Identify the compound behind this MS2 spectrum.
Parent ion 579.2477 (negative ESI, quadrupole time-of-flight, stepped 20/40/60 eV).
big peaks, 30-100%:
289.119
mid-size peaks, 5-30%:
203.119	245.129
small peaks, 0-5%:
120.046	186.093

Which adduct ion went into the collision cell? [2M-H]-
What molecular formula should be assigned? C15H18N2O4
What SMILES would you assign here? CC(=O)NC1CCCN(C(=O)c2ccc(C(=O)O)cc2)C1
